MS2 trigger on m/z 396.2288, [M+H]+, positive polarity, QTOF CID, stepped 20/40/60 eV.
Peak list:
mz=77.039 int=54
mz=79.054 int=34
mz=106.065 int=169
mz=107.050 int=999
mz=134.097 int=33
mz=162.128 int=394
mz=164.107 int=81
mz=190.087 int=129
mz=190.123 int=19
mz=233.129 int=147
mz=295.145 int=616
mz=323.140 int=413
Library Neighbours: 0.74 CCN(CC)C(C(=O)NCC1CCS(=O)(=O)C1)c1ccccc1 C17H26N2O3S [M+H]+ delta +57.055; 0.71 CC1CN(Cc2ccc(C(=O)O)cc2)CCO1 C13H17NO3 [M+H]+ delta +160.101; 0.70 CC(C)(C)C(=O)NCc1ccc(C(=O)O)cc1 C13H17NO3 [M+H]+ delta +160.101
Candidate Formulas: C20H30FN3O4 (-1.3 ppm), C23H29N3O3 (+1.6 ppm), C13H30FN9O2S (-3.0 ppm), C19H35ClFNO4 (-5.9 ppm), C13H33N9OS2 (-8.7 ppm); 53 CHNOPSFCl formulas within 10 ppm
Formula: C23H29N3O3
Neutral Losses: C4H11N (diethylamine) to 323.140
Diagnostic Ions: 77.039 = phenyl
Smiles: CCN(CC)C(=O)C(NC(=O)N(Cc1cccc(O)c1)C1CC1)c1ccccc1
